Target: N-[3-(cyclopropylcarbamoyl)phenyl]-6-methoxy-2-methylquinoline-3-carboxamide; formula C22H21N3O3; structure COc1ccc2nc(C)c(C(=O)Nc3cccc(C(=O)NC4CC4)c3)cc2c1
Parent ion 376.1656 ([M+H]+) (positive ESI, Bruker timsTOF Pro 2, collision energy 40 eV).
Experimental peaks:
major: 172.077 [C11H10NO+], 200.071 [C12H10NO2+], 276.098, 277.108. moderate: 248.096 [C16H12N2O+], 291.114 [C18H15N2O2+], 303.077 [C18H11N2O3+], 304.085, 319.108 [C19H15N2O3+]. minor: 250.088, 259.087 [C17H11N2O+], 260.095 [C17H12N2O+], 275.083 [C17H11N2O2+], 275.118 [C18H15N2O+].
